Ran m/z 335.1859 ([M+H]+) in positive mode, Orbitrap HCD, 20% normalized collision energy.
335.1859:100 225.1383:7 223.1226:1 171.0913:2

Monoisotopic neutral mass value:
334.1794
Which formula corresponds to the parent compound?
C20H22N4O
Assigned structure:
c1nc(OCC2CCCN(c3ccnc4ccccc34)C2)ncc1C
